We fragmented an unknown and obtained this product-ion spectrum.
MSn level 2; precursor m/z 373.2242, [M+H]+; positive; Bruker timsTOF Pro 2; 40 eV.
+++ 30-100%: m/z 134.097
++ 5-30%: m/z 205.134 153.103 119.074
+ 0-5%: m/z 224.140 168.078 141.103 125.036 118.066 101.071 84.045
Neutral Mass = 372.2161
Precursor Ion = C20H29N4O3+
Fragments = 205.134 C12H17N2O+, 153.103 C8H13N2O+, 134.097 C9H12N+, 119.074 C8H9N+, 101.071 C4H9N2O+
Formula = C20H28N4O3
Rdbe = 9
Groups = amide, tertiary amine, benzene ring
Smiles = CCc1ccccc1NC(=O)CN(C)CC(=O)Nc1cc(C(C)(C)C)no1
Name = N-(3-tert-butyl-1,2-oxazol-5-yl)-2-({[(2-ethylphenyl)carbamoyl]methyl}(methyl)amino)acetamide
